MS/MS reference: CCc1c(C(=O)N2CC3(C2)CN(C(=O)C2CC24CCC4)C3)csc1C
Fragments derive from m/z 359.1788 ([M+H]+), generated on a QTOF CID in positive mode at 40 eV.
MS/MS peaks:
msms <- data.frame(mz = c(153.0374, 125.0424, 81.0708, 79.0552, 81.0344, 82.0662, 97.0110, 222.0953, 150.0921, 135.0268, 91.0547, 109.0654, 331.1481, 111.0267, 77.0396, 110.0613),
  intensity = c(100, 24, 11, 8, 8, 7, 7, 7, 6, 6, 6, 5, 4, 3, 3, 3))
